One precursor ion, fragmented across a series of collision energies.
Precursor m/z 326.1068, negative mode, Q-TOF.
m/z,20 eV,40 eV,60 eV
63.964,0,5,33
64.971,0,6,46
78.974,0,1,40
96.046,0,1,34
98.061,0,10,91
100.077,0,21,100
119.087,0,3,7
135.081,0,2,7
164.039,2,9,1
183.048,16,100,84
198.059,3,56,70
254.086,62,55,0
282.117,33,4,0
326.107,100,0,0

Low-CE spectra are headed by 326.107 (C15H20NO5S-); high-CE spectra are headed by 100.077 (C5H10NO-).
Question: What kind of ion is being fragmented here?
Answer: [M-H]-
Question: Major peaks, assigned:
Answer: 282.117 C14H20NO3S-; 254.086 C12H16NO3S-; 198.059 C9H12NO2S-; 183.048 C9H11O2S-; 100.077 C5H10NO-; 98.061 C5H8NO-; 78.974 HNO2S-; 64.971 HO2S-
Question: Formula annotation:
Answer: C15H21NO5S
Question: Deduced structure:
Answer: CC(C)c1ccc(C(=O)O)cc1S(=O)(=O)N1CCC(O)C1C
